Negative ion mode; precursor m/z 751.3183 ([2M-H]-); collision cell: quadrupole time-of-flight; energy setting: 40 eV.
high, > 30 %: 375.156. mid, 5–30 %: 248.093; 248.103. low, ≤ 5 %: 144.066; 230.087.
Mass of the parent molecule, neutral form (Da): 376.1634. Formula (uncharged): C19H24N2O6. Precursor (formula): C38H47N4O12-. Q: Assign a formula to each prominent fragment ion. 375.156 C19H23N2O6-. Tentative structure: COc1ccc(CN2CC(C(=O)N3CCOC(CC(=O)O)C3)CC2=O)cc1.
